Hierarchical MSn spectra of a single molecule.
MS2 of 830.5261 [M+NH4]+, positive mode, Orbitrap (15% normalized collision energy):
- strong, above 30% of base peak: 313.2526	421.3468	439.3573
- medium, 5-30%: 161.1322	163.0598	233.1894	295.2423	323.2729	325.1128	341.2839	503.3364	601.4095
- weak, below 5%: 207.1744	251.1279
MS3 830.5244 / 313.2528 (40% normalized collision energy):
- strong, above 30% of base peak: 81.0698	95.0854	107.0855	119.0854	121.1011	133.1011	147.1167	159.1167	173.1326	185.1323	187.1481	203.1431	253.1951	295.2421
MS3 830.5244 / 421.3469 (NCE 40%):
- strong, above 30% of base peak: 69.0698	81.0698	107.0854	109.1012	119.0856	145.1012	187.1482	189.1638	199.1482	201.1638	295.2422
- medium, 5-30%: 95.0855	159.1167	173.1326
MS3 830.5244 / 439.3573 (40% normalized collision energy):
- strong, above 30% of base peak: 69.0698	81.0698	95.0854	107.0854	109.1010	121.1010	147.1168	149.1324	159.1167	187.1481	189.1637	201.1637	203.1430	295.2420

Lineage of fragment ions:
C43H76NO14+, minus C21H43NO13 gives C22H33O+
C43H76NO14+, minus C13H31NO13 gives C30H45O+
C43H76NO14+, minus C13H29NO12 gives C30H47O2+
Question: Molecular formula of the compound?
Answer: C43H72O14
Question: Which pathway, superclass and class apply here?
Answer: Terpenoids > Triterpenoids
Question: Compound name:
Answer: Karaviloside V
Question: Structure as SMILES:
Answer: COC1C=C2C(CCC(OC3OC(CO)C(O)C(O)C3O)C2(C)C)C2(C)CCC3(C)C(C(C)C(O)C(C=C(C)C)OC4OC(CO)C(O)C(O)C4O)CCC3(C)C12
Question: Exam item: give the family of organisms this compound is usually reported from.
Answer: Cucurbitaceae
